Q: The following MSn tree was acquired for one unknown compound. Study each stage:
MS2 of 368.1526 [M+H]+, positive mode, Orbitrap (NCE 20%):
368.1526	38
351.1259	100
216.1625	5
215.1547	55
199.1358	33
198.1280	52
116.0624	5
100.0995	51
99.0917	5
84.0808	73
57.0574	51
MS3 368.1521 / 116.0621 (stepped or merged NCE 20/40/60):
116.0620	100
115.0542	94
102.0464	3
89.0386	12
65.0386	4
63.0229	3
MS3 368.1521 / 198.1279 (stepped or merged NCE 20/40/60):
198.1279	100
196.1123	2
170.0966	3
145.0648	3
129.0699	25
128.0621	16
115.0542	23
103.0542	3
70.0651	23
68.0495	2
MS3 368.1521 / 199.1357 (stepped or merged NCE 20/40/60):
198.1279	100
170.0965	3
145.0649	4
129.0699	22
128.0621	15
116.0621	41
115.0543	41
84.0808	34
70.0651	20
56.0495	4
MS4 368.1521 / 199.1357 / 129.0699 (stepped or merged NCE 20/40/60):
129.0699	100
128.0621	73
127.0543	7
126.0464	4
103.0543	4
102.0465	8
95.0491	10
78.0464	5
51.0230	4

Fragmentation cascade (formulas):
C21H23ClN3O+, minus C12H15ClN3O gives C9H8+
C21H23ClN3O+, minus C7H7ClN2O gives C14H16N+
C21H23ClN3O+, minus C7H6ClN2O gives C14H17N+, minus C4H8N gives C10H9+
formula	C21H22ClN3O
smiles	N#Cc1ccc(OC2c3ccccc3CC2N2CCCC(N)C2)c(Cl)c1
